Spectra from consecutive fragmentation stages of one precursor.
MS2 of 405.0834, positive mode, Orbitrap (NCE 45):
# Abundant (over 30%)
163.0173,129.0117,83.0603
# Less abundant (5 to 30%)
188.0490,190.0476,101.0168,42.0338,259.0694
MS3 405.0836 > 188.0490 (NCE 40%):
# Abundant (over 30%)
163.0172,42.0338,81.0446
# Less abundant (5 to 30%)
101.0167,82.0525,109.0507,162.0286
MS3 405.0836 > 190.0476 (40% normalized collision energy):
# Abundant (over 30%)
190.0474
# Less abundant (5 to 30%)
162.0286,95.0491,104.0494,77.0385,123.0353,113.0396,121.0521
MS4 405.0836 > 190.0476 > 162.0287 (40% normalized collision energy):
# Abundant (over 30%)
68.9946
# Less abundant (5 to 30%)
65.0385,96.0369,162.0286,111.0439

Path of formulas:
C15H16F3N4O4S+ -(C9H6F3NO2)-> C6H10N3O2S+
C15H16F3N4O4S+ -(C7H9N3O3S)-> C8H7F3NO+ -(CH2N)-> C7H5F3O+
{"adduct": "[M+H]+", "formula": "C15H15F3N4O4S", "smiles": "Cn1cnc(S(=O)(=O)NC2CCN(c3cccc(OC(F)(F)F)c3)C2=O)c1"}
